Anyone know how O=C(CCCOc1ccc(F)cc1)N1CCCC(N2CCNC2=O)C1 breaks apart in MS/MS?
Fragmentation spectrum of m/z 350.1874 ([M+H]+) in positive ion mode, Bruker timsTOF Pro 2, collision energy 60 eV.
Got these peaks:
170.129	61
153.103	82
152.108	48
125.071	31
125.040	56
99.056	120
98.061	34
97.045	24
95.030	43
87.055	59
84.081	999
82.066	36
69.034	37
